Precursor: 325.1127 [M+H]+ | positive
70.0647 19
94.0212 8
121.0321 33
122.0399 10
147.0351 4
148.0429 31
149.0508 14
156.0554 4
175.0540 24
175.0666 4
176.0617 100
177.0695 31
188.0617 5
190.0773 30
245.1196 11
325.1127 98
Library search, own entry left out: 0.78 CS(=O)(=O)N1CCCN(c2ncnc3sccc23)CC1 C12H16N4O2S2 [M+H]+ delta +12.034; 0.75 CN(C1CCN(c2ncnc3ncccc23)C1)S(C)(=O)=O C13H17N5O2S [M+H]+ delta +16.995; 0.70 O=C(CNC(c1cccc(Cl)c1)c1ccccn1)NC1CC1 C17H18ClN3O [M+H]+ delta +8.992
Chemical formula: C14H17FN4O2S
Fragment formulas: 190.0773 C10H9FN3+; 177.0695 C6H13N2O2S+; 176.0617 C9H7FN3+; 148.0429 C5H10NO2S+; 121.0321 C4H9O2S+
Characteristic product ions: 70.0647 = pyrrolinium (proline/pyrrolidine immonium)
Write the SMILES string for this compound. CN(C1CCN(c2ncnc3ccc(F)cc23)C1)S(C)(=O)=O
Instrument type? Orbitrap ID-X, MSn scans merged into one pseudo-MS2
CE: merged NCE 20/40/45/60
